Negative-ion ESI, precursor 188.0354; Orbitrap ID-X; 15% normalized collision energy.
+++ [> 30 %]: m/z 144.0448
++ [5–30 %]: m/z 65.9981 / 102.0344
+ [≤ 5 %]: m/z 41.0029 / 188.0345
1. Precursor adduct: [M-H]-
2. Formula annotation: C10H7NO3
3. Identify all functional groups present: carboxylic acid, benzene ring
4. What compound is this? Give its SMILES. c1(-c2ccccc2)oncc1C(=O)O
